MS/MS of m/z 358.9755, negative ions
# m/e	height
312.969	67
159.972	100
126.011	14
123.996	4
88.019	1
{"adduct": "[M+HCOO]-", "formula": "C13H9Cl3N2O", "fragments": "312.969 C13H8Cl3N2O-; 159.972 C6H4Cl2N-; 126.011 C6H5ClN-; 123.996 C6H3ClN-", "neutral_losses": "CH2O2 (formic acid from the adduct) to 312.969", "class": "Benzene and substituted derivatives / Halobenzenes", "smiles": "O=C(Nc1ccc(Cl)cc1)Nc1ccc(Cl)c(Cl)c1", "name": "Triclocarban", "instrument": "Orbitrap ID-X, MSn scans merged into one pseudo-MS2", "collision_energy": "NCE 15/20/40/60 merged"}
